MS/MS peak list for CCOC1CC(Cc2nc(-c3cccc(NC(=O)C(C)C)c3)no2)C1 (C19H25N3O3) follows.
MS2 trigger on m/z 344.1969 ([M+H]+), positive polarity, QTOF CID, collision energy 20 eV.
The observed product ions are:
{"peaks": [[187.0879, 10, "C11H11N2O+"], [204.1140, 49, "C11H14N3O+"], [205.1080, 9], [228.1141, 100, "C13H14N3O+"], [230.0937, 79, "C12H12N3O2+"], [256.1452, 16, "C15H18N3O+"], [298.1556, 46, "C17H20N3O2+"], [344.1981, 54, "C19H26N3O3+"]]}
